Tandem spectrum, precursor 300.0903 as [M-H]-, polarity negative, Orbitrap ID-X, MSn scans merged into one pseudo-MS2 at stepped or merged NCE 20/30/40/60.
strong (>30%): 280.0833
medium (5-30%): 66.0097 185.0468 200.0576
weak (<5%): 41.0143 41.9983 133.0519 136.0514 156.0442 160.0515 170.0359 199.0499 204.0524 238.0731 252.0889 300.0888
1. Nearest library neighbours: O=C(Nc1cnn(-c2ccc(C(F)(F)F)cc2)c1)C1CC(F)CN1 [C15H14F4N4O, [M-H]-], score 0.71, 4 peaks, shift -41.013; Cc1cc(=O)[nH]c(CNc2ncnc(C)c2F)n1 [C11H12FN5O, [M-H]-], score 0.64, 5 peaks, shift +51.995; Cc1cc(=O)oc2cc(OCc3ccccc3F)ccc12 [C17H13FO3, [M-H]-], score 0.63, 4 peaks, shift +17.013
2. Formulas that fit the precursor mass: C14H12FN5O2 (+0.2 ppm), C15H16N3O2P (-1.5 ppm), C16H16ClN3O (-2.0 ppm); 16 CHNOPSFCl formulas within 5 ppm
3. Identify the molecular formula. C14H12FN5O2
4. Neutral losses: FH (hydrogen fluoride) to 280.0833
5. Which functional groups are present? amide, benzene ring, pyrimidine, aryl fluoride
6. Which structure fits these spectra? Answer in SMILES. Cc1nc2nc(NC(=O)c3ccccc3F)[nH]n2c(=O)c1C
